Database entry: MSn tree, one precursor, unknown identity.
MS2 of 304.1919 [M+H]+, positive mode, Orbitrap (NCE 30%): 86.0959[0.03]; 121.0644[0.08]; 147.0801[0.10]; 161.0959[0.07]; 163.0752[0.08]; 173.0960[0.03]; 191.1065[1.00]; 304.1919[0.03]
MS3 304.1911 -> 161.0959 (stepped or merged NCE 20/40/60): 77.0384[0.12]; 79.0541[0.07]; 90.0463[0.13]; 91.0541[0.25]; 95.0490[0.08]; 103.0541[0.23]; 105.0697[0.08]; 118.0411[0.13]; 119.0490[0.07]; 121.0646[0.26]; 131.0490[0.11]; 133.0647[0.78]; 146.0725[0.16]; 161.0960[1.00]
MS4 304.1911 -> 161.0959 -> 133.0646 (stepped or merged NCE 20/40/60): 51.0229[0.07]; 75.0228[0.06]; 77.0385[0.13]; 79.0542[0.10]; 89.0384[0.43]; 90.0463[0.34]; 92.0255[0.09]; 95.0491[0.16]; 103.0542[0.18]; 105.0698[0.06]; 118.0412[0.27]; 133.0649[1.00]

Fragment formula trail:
C18H26NO3+ -(C7H13NO2)-> C11H13O+ -(C2H4)-> C9H9O+
Which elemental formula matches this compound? C18H25NO3. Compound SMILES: COc1ccc(C2(C(=O)N3CCCCC3)CCOCC2)cc1.
